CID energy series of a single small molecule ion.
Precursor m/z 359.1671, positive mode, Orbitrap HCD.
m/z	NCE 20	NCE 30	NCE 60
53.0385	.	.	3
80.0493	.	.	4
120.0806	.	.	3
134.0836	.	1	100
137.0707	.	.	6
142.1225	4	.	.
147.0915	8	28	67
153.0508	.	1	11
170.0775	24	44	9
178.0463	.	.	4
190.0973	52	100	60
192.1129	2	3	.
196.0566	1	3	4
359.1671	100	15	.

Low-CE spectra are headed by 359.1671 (C19H21F2N4O+); high-CE spectra are headed by 134.0836 (C8H10N2+).
{"adduct": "[M+H]+", "fragments": "190.0973 C10H12N3O+, 170.0775 C9H10F2N+, 153.0508 C9H7F2+, 147.0915 C9H11N2+, 134.0836 C8H10N2+", "formula": "C19H20F2N4O", "smiles": "O=C(NCCc1cnc(C2CC2)nc1)N1CCc2c(F)ccc(F)c2C1"}
